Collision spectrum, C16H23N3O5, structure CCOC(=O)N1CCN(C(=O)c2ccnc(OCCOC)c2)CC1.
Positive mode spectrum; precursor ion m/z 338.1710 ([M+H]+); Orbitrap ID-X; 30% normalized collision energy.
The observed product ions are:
59.049; I=1000,
122.024; I=771,
208.108; I=250,
234.088; I=291,
252.098; I=517,
280.129; I=912,
306.145; I=280,
338.170; I=197
